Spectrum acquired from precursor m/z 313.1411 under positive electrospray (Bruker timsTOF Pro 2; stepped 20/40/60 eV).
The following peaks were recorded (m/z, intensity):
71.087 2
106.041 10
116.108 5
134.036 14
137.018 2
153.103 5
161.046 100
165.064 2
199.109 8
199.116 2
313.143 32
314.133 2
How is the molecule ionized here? [M+H]+. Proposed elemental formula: C15H16N6O2. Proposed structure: Cn1cc(C2OCCC2C(=O)Nc2ccc3nncn3c2)cn1. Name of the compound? (2S,3S)-2-(1-methyl-1H-pyrazol-4-yl)-N-{[1,2,4]triazolo[4,3-a]pyridin-6-yl}oxolane-3-carboxamide.
